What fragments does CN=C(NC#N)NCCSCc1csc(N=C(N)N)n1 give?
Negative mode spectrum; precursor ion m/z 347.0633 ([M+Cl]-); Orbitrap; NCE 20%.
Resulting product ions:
111.0019	287
123.0672	42
144.9896	32
155.0393	238
157.0550	96
269.0638	968
311.0855	1000
